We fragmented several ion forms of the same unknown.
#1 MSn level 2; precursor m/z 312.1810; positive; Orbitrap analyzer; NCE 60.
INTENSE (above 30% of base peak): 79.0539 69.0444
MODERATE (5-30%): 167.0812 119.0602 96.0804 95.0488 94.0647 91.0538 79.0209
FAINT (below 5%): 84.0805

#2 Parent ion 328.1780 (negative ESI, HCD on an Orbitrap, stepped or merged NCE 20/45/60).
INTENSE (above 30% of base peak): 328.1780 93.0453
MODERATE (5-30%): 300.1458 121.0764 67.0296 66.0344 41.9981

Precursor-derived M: 329.1843 from 312.1810 as [M+H-H2O]+; 329.1853 from 328.1780 as [M-H]-.
Identify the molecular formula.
C17H23N5O2
Can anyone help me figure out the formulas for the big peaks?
from the [M-H]- precursor, 121.0764 C7H9N2-, 93.0453 C5H5N2-, 67.0296 C3H3N2-, 66.0344 C4H4N-, 41.9981 CNO-
Please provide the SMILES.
O=C(NC1CC(Cn2cccn2)CC1O)c1[nH]ncc1C1CCC1
